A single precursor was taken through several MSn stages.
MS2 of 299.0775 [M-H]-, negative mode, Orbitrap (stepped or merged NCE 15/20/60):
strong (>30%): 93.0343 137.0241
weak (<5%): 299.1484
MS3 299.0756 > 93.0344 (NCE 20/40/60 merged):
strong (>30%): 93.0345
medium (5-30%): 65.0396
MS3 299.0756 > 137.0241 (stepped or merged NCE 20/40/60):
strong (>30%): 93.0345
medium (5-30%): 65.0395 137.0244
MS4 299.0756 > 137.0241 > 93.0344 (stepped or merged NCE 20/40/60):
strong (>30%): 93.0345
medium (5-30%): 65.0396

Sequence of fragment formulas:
C13H15O8- -(C7H10O7)-> C6H5O-
C13H15O8- -(C6H10O5)-> C7H5O3- -(CO2)-> C6H5O-
formula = C13H16O8
smiles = C(O)C1OC(Oc2ccc(C(=O)O)cc2)C(O)C(O)C1O
name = 4-(beta-D-glucosyloxy)benzoic acid
reported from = Pinus densiflora, Picea abies, Lithospermum erythrorhizon and 5 more
